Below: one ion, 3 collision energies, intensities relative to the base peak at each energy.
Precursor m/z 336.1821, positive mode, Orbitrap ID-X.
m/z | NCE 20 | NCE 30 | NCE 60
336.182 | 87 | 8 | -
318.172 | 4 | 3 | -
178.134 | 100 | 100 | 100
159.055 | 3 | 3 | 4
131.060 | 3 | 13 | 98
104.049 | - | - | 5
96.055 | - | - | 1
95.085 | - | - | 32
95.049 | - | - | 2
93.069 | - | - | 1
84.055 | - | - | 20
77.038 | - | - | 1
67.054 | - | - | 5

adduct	[M+H]+
fragments	178.134 C10H16N3+, 131.060 C8H7N2+, 95.085 C7H11+, 84.055 C3H6N3+
formula	C19H21N5O
smiles	O=C(Cc1[nH]nc2ccccc12)Nc1cc(C2CC3CCC2C3)[nH]n1
